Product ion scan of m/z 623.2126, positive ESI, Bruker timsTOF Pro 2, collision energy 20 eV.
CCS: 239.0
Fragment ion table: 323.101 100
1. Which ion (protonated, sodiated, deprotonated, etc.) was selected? [2M+Na]+
2. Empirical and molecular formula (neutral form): C16H16N2O4
3. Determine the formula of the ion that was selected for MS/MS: C32H32N4NaO8+
4. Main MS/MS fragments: 323.101 C16H16N2NaO4+
